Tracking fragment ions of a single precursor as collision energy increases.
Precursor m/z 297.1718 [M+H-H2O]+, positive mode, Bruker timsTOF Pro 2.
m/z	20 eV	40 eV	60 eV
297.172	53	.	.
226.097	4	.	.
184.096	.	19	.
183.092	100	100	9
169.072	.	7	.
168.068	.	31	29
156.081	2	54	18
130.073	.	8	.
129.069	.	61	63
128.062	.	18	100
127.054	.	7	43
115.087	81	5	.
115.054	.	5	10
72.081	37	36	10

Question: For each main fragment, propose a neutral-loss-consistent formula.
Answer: 183.092 C12H11N2+, 168.068 C11H8N2+, 115.087 C5H11N2O+, 72.081 C4H10N+
Question: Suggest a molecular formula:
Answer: C17H22N4O2
Question: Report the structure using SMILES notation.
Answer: CC(NC(=O)NCC(C)(C)O)c1ccc(-c2cncnc2)cc1
Question: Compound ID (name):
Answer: 3-(2-hydroxy-2-methylpropyl)-1-{1-[4-(pyrimidin-5-yl)phenyl]ethyl}urea
